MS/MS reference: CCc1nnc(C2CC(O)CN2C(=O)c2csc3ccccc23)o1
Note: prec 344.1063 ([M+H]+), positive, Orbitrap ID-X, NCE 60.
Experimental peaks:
161.0056:999[C9H5OS+] 151.0213:99 133.0107:119[C8H5S+] 109.0107:29 89.0386:67 68.0494:232[C4H6N+]
